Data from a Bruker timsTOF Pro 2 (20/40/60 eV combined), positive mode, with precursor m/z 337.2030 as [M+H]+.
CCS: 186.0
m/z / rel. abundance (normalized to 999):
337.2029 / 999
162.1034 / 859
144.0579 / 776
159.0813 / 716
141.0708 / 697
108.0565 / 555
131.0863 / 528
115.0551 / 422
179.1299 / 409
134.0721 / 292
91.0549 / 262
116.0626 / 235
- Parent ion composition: C20H25N4O+
- What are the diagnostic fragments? 91.0549 = benzyl/tropylium
- Chemical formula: C20H24N4O
- Equivalents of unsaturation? 11
- Which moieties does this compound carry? amide, aniline nitrogen, benzene ring, piperidine, pyrimidine
- Annotated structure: Cc1ccccc1C1CC1C(=O)NC1CCN(c2ncccn2)CC1
- Substance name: 2-(2-methylphenyl)-N-[1-(pyrimidin-2-yl)piperidin-4-yl]cyclopropane-1-carboxamide
